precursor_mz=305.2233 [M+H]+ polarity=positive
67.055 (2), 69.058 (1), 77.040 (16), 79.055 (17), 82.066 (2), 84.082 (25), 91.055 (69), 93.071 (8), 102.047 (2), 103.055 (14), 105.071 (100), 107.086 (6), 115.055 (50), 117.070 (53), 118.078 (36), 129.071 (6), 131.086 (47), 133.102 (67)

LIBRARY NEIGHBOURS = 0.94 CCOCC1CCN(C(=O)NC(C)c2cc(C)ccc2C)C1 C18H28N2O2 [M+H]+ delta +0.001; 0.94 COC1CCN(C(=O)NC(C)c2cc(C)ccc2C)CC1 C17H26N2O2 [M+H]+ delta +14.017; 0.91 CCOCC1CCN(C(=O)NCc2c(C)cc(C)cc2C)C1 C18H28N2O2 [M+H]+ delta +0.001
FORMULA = C18H28N2O2
NAME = N-[1-(3,5-dimethylphenyl)ethyl]-4-ethoxypiperidine-1-carboxamide
SMILES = c1(C)cc(C)cc(C(C)NC(=O)N2CCC(OCC)CC2)c1
INSTRUMENT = Bruker timsTOF Pro 2
COLLISION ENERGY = 60 eV
CCS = 182.4
